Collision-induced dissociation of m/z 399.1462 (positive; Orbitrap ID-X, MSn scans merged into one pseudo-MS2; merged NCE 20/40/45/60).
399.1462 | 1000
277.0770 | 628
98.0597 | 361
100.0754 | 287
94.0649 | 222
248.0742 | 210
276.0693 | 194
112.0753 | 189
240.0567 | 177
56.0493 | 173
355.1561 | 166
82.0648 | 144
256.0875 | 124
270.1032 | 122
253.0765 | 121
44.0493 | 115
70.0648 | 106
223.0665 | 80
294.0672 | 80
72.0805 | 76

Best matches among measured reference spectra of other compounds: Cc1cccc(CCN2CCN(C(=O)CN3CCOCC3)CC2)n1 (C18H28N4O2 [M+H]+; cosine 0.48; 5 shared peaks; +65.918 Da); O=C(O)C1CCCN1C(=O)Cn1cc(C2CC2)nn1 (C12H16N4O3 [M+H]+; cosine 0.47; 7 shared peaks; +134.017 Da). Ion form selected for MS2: [M+H]+. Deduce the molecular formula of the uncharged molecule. C20H19FN4O4. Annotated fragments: 277.0770 C17H10FN2O+, 276.0693 C17H9FN2O+, 100.0754 C5H10NO+, 98.0597 C5H8NO+, 94.0649 C6H8N+. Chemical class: Quinoline carboxylic acids. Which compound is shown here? Finafloxacin. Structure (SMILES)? N#Cc1c(N2CC3NCCOC3C2)c(F)cc2c(=O)c(C(=O)O)cn(C3CC3)c12.
